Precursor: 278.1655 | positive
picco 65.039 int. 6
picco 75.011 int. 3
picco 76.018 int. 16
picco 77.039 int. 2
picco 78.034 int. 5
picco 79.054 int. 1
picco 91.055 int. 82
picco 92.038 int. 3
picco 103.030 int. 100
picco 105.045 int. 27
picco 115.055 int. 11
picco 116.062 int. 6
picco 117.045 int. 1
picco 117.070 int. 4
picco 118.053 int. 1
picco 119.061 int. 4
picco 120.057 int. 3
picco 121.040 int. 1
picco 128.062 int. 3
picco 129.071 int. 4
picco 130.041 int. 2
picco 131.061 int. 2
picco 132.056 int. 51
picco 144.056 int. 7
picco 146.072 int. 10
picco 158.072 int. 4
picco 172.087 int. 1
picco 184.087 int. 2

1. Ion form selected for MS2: [M+H]+
2. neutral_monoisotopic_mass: 277.1579
3. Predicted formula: C18H19N3
4. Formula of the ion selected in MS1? C18H20N3+
5. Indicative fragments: 91.055 = benzyl/tropylium
6. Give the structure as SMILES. N#Cc1ccc(N2CCC(Cc3ccccc3)CC2)nc1
7. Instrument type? Bruker timsTOF Pro 2
8. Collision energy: 60 eV
9. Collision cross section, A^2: 175.0
